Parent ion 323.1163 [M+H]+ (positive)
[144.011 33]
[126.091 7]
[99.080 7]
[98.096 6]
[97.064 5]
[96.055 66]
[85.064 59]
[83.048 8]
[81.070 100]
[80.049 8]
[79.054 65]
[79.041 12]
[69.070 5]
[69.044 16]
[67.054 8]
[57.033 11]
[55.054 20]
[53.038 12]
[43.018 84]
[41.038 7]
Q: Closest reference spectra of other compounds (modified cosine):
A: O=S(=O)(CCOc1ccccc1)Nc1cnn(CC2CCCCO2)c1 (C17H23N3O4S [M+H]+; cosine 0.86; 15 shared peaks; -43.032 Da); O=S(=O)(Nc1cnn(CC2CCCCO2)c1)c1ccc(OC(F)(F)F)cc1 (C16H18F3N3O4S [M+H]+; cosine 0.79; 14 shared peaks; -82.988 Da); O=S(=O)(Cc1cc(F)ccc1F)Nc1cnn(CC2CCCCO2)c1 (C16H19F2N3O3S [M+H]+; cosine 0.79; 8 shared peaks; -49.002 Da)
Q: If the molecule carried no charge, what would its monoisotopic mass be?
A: 322.1100
Q: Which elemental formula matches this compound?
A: C14H18N4O3S
Q: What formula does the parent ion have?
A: C14H19N4O3S+
Q: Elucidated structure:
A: O=S(=O)(Nc1cnn(CC2CCCCO2)c1)c1cccnc1
Q: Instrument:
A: Orbitrap ID-X
Q: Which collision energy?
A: 60% (normalized)
